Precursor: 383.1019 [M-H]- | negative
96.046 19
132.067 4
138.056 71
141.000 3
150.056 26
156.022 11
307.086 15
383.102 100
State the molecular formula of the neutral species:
C17H21ClN2O6
Assigned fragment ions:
307.086 C15H16ClN2O3-; 156.022 C7H7ClNO-; 150.056 C8H8NO2-; 138.056 C7H8NO2-; 96.046 C5H6NO-
Ring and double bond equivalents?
8
Tentative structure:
COCC(C)(NC(=O)C1CC(=O)N(c2cc(Cl)ccc2OC)C1)C(=O)O
MS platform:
Bruker timsTOF Pro 2
CE:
20 eV
Collision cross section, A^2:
192.1
